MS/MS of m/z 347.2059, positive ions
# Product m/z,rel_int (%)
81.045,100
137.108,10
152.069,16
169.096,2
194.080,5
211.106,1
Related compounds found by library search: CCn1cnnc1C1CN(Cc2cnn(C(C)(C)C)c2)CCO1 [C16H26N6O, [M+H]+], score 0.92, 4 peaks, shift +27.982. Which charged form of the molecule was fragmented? [M+H]+. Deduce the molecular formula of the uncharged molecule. C16H25F3N4O. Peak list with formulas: 194.080 C8H11F3NO+; 152.069 C6H9F3N+; 81.045 C4H5N2+. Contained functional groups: amide, secondary amine, piperidine, pyrazole, trifluoromethyl. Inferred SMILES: CC(=O)N1CC(NCc2cnn(C(C)(C)C)c2)CCC1C(F)(F)F. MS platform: Bruker timsTOF Pro 2. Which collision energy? 40 eV. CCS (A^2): 202.5.
